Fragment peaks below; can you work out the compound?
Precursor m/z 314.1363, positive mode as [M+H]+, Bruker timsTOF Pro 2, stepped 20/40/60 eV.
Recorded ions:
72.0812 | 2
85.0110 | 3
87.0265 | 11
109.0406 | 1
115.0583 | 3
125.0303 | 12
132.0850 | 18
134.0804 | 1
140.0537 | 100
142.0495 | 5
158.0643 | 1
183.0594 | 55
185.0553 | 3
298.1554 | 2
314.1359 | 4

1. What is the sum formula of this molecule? C14H23N3OS2
2. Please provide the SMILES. CCc1cnc(C(C)NC(=O)N2CCSC(C)(C)C2)s1
